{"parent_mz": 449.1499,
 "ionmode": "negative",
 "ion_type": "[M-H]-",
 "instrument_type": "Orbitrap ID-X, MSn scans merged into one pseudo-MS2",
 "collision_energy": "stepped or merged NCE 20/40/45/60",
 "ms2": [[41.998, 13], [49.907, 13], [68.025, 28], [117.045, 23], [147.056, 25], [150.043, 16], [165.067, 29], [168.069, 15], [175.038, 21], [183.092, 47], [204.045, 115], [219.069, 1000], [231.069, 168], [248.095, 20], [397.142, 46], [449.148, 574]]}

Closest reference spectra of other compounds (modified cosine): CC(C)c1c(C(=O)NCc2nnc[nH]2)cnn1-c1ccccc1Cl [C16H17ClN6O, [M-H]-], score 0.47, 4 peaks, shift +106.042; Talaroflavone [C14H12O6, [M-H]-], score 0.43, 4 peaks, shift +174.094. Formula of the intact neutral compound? C23H23ClN6O2. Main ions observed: 397.142 C22H17N6O2-; 231.069 C13H12ClN2-; 219.069 C12H12ClN2-; 183.092 C12H11N2-. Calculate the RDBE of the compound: 15. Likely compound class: Organoheterocyclic compounds > Azoles > Triazoles. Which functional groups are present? amide, methoxy, benzene ring, pyrrolidine, imidazole, aryl chloride. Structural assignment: COc1ccc(-n2nccn2)c(C(=O)N2CCCC2(C)c2nc3c(C)c(Cl)ccc3[nH]2)c1. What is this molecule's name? Nemorexant.
